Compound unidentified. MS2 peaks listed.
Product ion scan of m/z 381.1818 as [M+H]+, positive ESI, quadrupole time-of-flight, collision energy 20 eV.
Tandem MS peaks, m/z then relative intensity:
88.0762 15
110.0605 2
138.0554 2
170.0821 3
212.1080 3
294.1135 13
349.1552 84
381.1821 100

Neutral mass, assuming [M+H]+: 381.1818 - 1.0073 = 380.1745 Da.
Note: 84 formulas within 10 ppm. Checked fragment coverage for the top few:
C19H25FN2O5 -0.6 ppm, 100%
C15H24N8O2S +0.6 ppm, 100%
C22H24N2O4 +2.4 ppm, 100%
Tied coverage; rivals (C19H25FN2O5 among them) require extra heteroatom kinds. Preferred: C22H24N2O4, +2.4 ppm, RDBE 12.
Interpretation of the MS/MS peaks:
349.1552 C21H21N2O3+, loss of methanol (CH4O)
294.1135 C18H16NO3+, loss of C4H9NO
88.0762 C4H10NO+, loss of C18H15NO3
Candidate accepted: c1cc(-c2cccc(NC(=O)C3CC(=O)N(CCOC)C3)c2)cc2c1OCC2, C22H24N2O4.
